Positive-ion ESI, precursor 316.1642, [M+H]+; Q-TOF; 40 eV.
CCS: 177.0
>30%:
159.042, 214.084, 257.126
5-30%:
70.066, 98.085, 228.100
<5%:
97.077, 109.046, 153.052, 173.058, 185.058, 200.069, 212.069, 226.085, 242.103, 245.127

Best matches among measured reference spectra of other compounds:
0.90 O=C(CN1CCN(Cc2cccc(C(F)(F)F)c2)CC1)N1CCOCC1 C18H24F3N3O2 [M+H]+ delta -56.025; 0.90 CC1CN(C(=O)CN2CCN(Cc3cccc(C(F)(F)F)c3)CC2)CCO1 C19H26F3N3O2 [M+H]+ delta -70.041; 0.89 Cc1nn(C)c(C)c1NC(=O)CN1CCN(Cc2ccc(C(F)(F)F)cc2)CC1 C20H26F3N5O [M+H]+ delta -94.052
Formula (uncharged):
C15H20F3N3O
Interpreted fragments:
257.126 C13H16F3N2+, 214.084 C11H11F3N+, 159.042 C8H6F3+
Substructures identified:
amide; tertiary amine; benzene ring; piperazine; trifluoromethyl
Structure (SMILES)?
C1CN(Cc2cccc(C(F)(F)F)c2)CCN1CCC(N)=O
